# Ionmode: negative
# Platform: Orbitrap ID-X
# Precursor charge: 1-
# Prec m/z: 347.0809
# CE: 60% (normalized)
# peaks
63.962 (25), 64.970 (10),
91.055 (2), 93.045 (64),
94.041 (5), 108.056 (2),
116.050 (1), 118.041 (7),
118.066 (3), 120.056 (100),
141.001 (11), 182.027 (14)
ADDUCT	[M-H]-
PRECURSOR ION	C15H15N4O4S-
FORMULA	C15H16N4O4S
SMILES	O=C(O)c1ccccc1S(=O)(=O)N1CCN(c2cnccn2)CC1
